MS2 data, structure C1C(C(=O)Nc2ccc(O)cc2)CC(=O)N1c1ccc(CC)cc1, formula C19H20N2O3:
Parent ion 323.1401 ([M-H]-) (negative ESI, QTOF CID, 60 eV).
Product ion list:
Major	107.037 [C6H5NO-] 134.025 [C7H4NO2-]
Moderate	78.034 [C5H4N-] 93.034 [C6H5O-] 106.030 [C6H4NO-] 108.045 [C6H6NO-] 118.031 [C7H4NO-] 120.046 [C7H6NO-] 120.083 [C8H10N-] 132.047 [C8H6NO-] 160.040 [C9H6NO2-] 162.055 [C9H8NO2-]
CCS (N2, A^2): 187.9
